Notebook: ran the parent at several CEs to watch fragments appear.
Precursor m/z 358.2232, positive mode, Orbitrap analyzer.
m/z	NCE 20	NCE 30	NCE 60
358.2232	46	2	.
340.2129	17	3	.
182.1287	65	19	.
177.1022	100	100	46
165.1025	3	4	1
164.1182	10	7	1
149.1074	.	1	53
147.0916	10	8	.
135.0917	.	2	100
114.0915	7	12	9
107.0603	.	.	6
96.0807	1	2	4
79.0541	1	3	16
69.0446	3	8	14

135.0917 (C8H11N2+) becomes the base peak at high energy, while 177.1022 (C10H13N2O+) holds that role at low energy.
{"adduct": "[M+H]+", "fragments": "340.2129 C19H26N5O+; 182.1287 C9H16N3O+; 177.1022 C10H13N2O+; 149.1074 C9H13N2+; 147.0916 C9H11N2+; 135.0917 C8H11N2+; 114.0915 C6H12NO+; 79.0541 C6H7+", "formula": "C19H27N5O2", "smiles": "C1C(Cn2cccn2)CC(O)C1NC(=O)CCc1n[nH]c2c1CCCC2"}
